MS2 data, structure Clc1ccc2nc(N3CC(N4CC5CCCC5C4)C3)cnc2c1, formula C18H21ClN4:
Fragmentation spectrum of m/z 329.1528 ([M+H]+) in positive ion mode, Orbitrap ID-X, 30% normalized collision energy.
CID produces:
strong (>30%): 124.1119 220.0637
medium (5-30%): 136.1120 150.1276 192.0323 218.0481 329.1526
weak (<5%): 138.1276 165.1386 286.1110
